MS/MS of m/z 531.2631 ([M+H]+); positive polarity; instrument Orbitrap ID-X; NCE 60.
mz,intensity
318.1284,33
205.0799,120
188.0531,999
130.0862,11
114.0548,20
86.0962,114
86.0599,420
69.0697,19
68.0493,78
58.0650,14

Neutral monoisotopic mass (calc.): 530.2563. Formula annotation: C27H38N4O5S. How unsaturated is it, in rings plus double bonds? 11. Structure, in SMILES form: Cc1ncsc1-c1ccc(CNC(=O)C2CC(O)CN2C(=O)C(NC(=O)OC(C)(C)C)C(C)(C)C)cc1. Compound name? (S,R,S)-AHPC-Boc.
